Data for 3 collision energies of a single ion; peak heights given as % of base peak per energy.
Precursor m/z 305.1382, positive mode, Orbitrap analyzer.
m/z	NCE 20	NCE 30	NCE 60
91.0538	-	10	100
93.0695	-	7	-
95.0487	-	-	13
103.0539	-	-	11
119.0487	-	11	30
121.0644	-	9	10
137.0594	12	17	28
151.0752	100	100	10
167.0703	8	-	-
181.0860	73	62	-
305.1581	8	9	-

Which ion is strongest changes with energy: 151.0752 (C9H11O2+) at the low end, 91.0538 (C7H7+) at the high end.
Adduct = [M+H]+
Formula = C17H20O5
Class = Phenylpropanoids and polyketides / Stilbenes
Np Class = Shikimates and Phenylpropanoids; Stilbenoids
Name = Dendrophenol
Smiles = COc1cc(CCc2cc(OC)c(O)c(OC)c2)ccc1O
